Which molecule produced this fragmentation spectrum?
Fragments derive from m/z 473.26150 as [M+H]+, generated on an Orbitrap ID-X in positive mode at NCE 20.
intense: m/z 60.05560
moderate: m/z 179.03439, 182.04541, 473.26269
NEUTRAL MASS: 472.2533
PRECURSOR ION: C21H37N4O8+
FORMULA: C21H36N4O8
RDBE: 6
SMILES: CCCCCCCC(=O)OCC(O)C(OC)C1OC(C(=O)O)=CC(N=C(N)N)C1NC(C)=O
NAME: Laninamivir octanoate
